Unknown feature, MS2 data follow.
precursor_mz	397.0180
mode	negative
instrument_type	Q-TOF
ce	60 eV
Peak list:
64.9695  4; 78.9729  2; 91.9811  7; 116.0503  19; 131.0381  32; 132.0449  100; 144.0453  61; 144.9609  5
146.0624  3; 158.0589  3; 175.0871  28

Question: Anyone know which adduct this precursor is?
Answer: [M-H]-
Question: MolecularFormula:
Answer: C17H16Cl2N2O3S
Question: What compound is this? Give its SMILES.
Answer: O=C1Cc2ccccc2N1CCNS(=O)(=O)Cc1cc(Cl)cc(Cl)c1
